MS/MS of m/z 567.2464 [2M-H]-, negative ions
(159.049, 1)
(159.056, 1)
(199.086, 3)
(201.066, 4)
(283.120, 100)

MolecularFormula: C15H16N4O2
Give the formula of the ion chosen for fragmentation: C30H31N8O4-
Structure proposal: CC(=O)N1CCc2cc(NC(=O)c3cc(C)n[nH]3)ccc21
What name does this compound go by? N-(1-acetyl-2,3-dihydro-1H-indol-5-yl)-3-methyl-1H-pyrazole-5-carboxamide
Instrument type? Bruker timsTOF Pro 2
CE: 20/40/60 eV combined
CCS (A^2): 246.6
